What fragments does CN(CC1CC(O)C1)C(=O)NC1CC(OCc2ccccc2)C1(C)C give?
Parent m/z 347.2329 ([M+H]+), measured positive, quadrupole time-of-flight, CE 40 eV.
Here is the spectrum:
# 30-100%
91.055 / 98.097 / 116.108
# 5-30%
67.055
# 0-5%
85.066 / 88.040 / 96.081
